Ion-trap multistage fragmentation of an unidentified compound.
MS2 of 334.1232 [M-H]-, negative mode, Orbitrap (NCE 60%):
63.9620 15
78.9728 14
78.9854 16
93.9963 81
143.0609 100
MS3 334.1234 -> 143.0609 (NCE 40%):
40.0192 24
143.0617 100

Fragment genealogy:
C16H20N3O3S- -(C7H13NO3S)-> C9H7N2-
formula	C16H21N3O3S
smiles	CS(=O)(=O)NC1CC(Cn2ccnc2-c2ccccc2)CC1O
